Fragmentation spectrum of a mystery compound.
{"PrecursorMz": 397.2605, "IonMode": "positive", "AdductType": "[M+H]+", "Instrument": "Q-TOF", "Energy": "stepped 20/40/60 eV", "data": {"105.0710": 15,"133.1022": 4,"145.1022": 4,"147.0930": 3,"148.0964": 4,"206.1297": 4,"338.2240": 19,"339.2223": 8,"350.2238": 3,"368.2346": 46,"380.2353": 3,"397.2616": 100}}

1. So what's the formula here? C23H32N4O2
2. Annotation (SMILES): Cc1ccccc1CC(C)N(C)C(=O)Cn1cnc2c1CCNC21CCOCC1
